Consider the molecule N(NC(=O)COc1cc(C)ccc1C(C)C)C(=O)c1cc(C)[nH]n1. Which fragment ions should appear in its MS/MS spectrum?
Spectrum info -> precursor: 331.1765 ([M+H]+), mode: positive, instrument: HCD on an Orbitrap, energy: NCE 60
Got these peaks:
Dominant, >30%: 127.0498	109.0392 [C5H5N2O+]. Intermediate, 5-30%: 135.0801 [C9H11O+]	105.0695 [C8H9+]. Minor, <5%: 163.1113 [C11H15O+]	53.0383.
